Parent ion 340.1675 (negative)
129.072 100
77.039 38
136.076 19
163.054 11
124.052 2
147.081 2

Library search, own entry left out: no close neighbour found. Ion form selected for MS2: [M-H]-. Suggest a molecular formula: C19H23N3O3. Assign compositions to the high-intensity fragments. 136.076 C8H10NO-; 129.072 C10H9-; 77.039 C6H5-. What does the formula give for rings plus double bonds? 10. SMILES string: Cc1noc(C2CC2)c1NC(=O)NC(c1ccccc1)C1CCCO1. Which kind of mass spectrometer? Bruker timsTOF Pro 2. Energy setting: 60 eV. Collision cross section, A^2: 196.8.
